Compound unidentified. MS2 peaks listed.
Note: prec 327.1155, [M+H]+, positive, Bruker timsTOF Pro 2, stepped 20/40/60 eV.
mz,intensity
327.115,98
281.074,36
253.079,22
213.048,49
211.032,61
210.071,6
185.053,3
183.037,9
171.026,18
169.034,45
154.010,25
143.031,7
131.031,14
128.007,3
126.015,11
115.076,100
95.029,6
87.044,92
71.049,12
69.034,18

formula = C15H16F2N2O4
smiles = CCOC1(c2nnc(-c3c(F)ccc(OC)c3F)o2)CCOC1
